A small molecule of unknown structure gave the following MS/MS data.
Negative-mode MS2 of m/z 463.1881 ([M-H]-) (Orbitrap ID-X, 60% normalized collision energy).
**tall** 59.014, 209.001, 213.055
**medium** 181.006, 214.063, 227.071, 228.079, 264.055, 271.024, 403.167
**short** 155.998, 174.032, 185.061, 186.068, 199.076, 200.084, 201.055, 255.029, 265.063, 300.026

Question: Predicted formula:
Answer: C25H33ClO6
Question: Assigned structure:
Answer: CC(=O)OC(CC1(C)C(C)CCC(=O)C1C)C(C)=CCc1c(O)c(Cl)c(C)c(C=O)c1O
Question: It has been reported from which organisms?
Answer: Neonectria coccinea, Nectria selenosporii
